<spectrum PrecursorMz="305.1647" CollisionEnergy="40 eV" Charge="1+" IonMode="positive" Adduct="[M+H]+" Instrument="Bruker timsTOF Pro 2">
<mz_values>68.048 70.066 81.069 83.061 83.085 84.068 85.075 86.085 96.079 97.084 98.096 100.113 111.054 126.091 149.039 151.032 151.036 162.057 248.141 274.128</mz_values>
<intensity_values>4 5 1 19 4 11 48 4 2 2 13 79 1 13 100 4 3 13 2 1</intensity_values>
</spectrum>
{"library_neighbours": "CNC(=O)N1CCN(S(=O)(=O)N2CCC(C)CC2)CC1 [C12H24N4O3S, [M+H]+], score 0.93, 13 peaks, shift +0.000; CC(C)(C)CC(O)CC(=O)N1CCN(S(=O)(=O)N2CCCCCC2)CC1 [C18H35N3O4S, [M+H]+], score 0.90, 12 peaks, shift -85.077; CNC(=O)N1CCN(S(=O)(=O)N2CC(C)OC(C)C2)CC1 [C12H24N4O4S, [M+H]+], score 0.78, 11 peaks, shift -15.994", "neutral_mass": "304.1569", "formula": "C12H24N4O3S", "precursor_ion": "C12H25N4O3S+", "rdbe": "3", "smiles": "CNC(=O)N1CCN(S(=O)(=O)N2CCCCCC2)CC1", "name": "4-(azepane-1-sulfonyl)-N-methylpiperazine-1-carboxamide"}
